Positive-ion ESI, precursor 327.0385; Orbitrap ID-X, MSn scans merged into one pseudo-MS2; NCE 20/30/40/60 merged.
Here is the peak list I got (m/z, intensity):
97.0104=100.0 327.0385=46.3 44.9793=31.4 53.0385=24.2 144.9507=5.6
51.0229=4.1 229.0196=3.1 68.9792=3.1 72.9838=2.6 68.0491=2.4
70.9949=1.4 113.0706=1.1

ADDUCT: [M+H]+
FORMULA: C14H15ClN2OS2
SMILES: c1(C(=O)NC2CCN(Cc3ccsc3)C2)ccc(Cl)s1
